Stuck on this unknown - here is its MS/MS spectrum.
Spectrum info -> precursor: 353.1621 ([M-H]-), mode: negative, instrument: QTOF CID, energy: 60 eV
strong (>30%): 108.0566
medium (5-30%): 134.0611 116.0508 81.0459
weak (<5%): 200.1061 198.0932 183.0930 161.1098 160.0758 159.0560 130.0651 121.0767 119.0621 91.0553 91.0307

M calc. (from [M-H]-): 353.1621 + 1.0073 = 354.1694 Da
Of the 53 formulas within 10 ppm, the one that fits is C19H22N4O3 (+0.5 ppm, RDBE 11).
Taking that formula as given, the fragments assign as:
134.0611 C8H8NO-, loss of C11H13N3O2
116.0508 C8H6N-, loss of C11H15N3O3
108.0566 C5H6N3-, loss of C14H15NO3
91.0553 C7H7-, loss of C12H14N4O3
We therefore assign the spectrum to O=C(NC1CC(C(=O)O)CC1n1cc(C2CC2)nn1)c1ccc(C)cc1, a compound of formula C19H22N4O3.
